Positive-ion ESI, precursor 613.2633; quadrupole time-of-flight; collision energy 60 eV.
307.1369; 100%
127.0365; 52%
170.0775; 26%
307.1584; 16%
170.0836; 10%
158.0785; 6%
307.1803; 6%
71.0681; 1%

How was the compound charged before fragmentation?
[2M+H]+
What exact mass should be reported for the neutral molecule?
306.1292
What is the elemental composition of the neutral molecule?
C15H16F2N4O
Exercise: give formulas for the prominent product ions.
307.1369 C15H17F2N4O+; 170.0775 C9H10F2N+
What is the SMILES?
C1Cc2nncn2CC1C(=O)N(C)Cc1c(F)cccc1F
Can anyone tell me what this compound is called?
N-[(2,6-difluorophenyl)methyl]-N-methyl-5H,6H,7H,8H-[1,2,4]triazolo[4,3-a]pyridine-6-carboxamide
